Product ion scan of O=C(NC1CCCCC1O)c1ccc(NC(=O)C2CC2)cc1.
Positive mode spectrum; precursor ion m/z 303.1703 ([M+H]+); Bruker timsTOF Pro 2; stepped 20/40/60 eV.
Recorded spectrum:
# m/e, rel_int [%], label
303.1715, 13, C17H23N2O3+
285.1618, 5, C17H21N2O2+
188.0713, 100, C11H10NO2+
121.0291, 4, 
120.0453, 85, C7H6NO+
98.0975, 9, C6H12N+
92.0507, 12, C6H6N+
Ion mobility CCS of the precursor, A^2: 180.0
